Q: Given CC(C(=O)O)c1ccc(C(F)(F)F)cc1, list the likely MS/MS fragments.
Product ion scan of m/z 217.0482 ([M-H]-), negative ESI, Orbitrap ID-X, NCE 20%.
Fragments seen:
[217.048,100] [C10H8F3O2-];
[173.058,79] [C9H8F3-];
[153.052,56] [C9H7F2-];
[145.027,34] [C7H4F3-]
